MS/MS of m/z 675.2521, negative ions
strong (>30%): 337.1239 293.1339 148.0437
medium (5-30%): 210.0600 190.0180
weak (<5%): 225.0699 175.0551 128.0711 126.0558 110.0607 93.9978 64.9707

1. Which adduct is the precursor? [2M-H]-
2. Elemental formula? C16H22N2O4S
3. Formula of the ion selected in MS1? C32H43N4O8S2-
4. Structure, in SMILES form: CC1CN(S(=O)(=O)N2CCC(C(=O)O)CC2)C1c1ccccc1
5. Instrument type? Bruker timsTOF Pro 2
6. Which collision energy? 60 eV
7. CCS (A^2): 248.7
